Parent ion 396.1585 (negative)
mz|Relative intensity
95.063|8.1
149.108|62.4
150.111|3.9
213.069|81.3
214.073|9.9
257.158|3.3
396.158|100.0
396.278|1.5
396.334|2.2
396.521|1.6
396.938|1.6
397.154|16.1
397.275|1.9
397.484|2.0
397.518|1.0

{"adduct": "[M-H]-", "formula": "C18H27N3O5S", "precursor_ion": "C18H26N3O5S-", "groups": "carboxylic acid, sulfonamide, pyrrolidine, imidazole", "smiles": "O=C(O)C1C(C2CCCO2)CCN1S(=O)(=O)c1cn(CC2CC2)c(CC)n1", "instrument": "Bruker timsTOF Pro 2", "collision_energy": "stepped 20/40/60 eV", "ccs": "211.9"}
